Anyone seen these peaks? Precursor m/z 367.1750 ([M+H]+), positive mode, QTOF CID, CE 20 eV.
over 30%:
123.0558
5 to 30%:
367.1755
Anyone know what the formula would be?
C18H21F3N4O
Precursor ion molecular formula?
C18H22F3N4O+
Peak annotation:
123.0558 C6H7N2O+
Resolved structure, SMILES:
Cc1c(C(=O)N2CCN(Cc3ccc(C(F)(F)F)cc3)CC2)cnn1C
